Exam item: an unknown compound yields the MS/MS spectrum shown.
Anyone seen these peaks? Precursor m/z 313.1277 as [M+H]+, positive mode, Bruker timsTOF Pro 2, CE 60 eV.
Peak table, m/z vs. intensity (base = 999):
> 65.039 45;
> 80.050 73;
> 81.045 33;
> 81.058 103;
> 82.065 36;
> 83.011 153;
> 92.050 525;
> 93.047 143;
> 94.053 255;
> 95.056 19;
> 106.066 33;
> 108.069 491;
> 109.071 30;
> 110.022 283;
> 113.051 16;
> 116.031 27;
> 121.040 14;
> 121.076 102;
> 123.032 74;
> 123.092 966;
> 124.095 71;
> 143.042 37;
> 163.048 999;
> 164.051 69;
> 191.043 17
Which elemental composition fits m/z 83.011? C2H2F3+
Which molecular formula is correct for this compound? C14H15F3N4O
Give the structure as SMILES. Cc1cccc(N(C)C(=O)Cc2ccn(CC(F)(F)F)n2)n1
Which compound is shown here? N-methyl-N-(6-methylpyridin-2-yl)-2-[1-(2,2,2-trifluoroethyl)-1H-pyrazol-3-yl]acetamide
